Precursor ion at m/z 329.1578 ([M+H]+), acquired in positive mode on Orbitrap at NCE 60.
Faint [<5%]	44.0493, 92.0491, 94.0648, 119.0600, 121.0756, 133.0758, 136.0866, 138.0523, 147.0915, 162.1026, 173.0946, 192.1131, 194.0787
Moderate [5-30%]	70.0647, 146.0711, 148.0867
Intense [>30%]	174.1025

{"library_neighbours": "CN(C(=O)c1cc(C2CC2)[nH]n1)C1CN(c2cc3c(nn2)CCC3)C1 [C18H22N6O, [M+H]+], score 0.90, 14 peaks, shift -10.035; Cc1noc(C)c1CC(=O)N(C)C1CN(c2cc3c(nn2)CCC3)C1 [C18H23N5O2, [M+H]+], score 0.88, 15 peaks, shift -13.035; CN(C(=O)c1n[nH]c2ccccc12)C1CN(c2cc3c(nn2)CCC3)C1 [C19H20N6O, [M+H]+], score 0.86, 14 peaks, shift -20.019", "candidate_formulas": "C13H24N6S2 (+0.4 ppm), C9H21FN6O6 (-0.4 ppm), C15H19F3N4O (-1.7 ppm), C10H25FN6OS2 (-3.1 ppm), C12H28N2O4S2 (+4.5 ppm); 22 CHNOPSFCl formulas within 5 ppm", "formula": "C15H19F3N4O", "precursor_ion": "C15H20F3N4O+", "fragments": "194.0787 C8H11F3NO+; 174.1025 C10H12N3+; 162.1026 C9H12N3+; 148.0867 C8H10N3+; 147.0915 C9H11N2+; 146.0711 C8H8N3+; 119.0600 C7H7N2+; 70.0647 C4H8N+", "smiles": "CN(C(=O)CCC(F)(F)F)C1CN(c2cc3c(nn2)CCC3)C1"}
